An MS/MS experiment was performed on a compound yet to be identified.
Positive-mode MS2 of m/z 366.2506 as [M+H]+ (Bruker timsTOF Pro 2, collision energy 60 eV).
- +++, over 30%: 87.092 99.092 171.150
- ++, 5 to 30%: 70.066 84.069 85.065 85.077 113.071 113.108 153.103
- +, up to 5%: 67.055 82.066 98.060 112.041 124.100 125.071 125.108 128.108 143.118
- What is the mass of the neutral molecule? 365.2427
- Determine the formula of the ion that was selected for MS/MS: C18H32N5O3+
- Write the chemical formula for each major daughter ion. 171.150 C9H19N2O+, 153.103 C8H13N2O+, 113.108 C6H13N2+, 113.071 C5H9N2O+, 99.092 C5H11N2+, 87.092 C4H11N2+, 85.077 C4H9N2+, 70.066 C4H8N+
- Neutral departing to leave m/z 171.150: C9H13N3O2
- Chemical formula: C18H31N5O3
- Degree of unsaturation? 6
- Assigned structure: C1COCCC1N1CCN(C(=O)NCCCc2nc(C(C)C)no2)CC1
